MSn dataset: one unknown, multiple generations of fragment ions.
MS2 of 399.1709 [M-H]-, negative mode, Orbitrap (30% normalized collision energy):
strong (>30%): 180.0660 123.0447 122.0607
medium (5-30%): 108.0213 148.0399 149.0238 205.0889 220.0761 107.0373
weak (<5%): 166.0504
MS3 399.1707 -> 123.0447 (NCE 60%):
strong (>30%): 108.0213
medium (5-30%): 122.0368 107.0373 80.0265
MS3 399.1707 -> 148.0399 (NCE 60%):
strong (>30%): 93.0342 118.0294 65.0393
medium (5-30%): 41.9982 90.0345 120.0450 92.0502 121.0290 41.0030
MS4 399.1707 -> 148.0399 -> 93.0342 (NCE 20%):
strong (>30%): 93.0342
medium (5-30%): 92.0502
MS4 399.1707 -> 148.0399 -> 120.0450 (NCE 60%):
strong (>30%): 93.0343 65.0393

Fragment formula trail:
C25H23N2O3- -(C18H16N2O)-> C7H7O2-
C25H23N2O3- -(C17H17NO)-> C8H6NO2- -(C2HNO)-> C6H5O-
C25H23N2O3- -(C17H17NO)-> C8H6NO2- -(CO)-> C7H6NO-
- What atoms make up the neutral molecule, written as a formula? C25H24N2O3
- Candidate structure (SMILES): COc1ccccc1OCC(=O)NCC(c1ccccc1)c1c[nH]c2ccccc12
